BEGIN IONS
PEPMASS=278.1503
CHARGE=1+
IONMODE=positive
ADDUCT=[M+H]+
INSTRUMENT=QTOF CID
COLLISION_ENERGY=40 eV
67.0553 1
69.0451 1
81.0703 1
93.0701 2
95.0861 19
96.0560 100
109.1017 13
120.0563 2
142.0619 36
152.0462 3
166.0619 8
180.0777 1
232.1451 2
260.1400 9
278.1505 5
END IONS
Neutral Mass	277.1426
Precursor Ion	C14H20N3O3+
Fragments	260.1400 C14H18N3O2+; 166.0619 C7H8N3O2+; 142.0619 C5H8N3O2+; 109.1017 C8H13+; 96.0560 C4H6N3+; 95.0861 C7H11+
Formula	C14H19N3O3
Groups	carboxylic acid, amide, pyrazole
Smiles	O=C(O)Cn1ccc(NC(=O)CC2CC3CCC2C3)n1
